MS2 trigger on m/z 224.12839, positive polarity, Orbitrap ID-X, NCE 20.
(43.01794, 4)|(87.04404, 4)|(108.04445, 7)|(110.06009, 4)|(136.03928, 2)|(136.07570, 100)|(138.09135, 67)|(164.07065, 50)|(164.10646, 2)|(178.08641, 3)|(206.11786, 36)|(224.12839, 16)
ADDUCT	[M+H]+
FORMULA	C12H17NO3
FRAGMENTS	206.11786 C12H16NO2+; 164.07065 C9H10NO2+; 138.09135 C8H12NO+; 136.07570 C8H10NO+; 110.06009 C6H8NO+; 108.04445 C6H6NO+; 87.04404 C4H7O2+; 43.01794 C2H3O+
GROUPS	amide, alcohol, benzene ring
SMILES	CCOc1ccc(NC(=O)CC(C)O)cc1
NAME	Bucetin
